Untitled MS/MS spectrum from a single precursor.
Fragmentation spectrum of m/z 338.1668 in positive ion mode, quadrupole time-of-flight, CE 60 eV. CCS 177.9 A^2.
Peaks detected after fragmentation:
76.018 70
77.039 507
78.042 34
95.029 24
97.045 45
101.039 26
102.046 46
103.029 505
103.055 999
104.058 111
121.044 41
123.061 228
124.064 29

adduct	[M+H]+
fragments	123.061 C8H8F+; 121.044 C8H6F+; 103.055 C8H7+; 103.029 C6H3N2+; 97.045 C6H6F+; 77.039 C6H5+; 76.018 C5H2N+
formula	C20H20FN3O
rdbe	12
smiles	N#Cc1ccc(C(=O)N(CCc2cccc(F)c2)C2CCCC2)nc1
